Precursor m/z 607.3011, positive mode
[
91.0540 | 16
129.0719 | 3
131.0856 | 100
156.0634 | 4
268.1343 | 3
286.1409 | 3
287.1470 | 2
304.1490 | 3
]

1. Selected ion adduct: [2M+H]+
2. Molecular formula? C17H21NO4
3. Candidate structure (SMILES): O=C(NC1CC(c2ccccc2)C1)C1=CC(O)C(O)C(O)C1
4. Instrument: Bruker timsTOF Pro 2
5. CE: 60 eV
6. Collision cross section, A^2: 254.7
